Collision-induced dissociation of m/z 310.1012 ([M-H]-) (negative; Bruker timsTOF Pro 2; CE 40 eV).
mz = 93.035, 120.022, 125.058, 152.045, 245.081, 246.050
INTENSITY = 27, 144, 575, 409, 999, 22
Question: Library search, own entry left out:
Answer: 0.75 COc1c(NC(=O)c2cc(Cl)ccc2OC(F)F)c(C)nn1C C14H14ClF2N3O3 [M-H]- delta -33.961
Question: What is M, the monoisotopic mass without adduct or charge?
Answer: 311.1081
Question: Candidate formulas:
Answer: C14H15F2N3O3 (+1.1 ppm), C19H18ClNO (+2.5 ppm), C8H16F2N7O2P (+4.4 ppm), C14H18ClF4N (+6.7 ppm), C14H15F6N (-7.7 ppm); 40 CHNOPSFCl formulas within 10 ppm
Question: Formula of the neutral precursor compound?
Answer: C14H15F2N3O3
Question: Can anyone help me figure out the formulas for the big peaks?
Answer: 245.081 C12H11N3O3-, 152.045 C6H6N3O2-
Question: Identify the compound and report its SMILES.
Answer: COc1c(NC(=O)c2ccccc2OC(F)F)c(C)nn1C
Question: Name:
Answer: 2-(difluoromethoxy)-N-(5-methoxy-1,3-dimethyl-1H-pyrazol-4-yl)benzamide
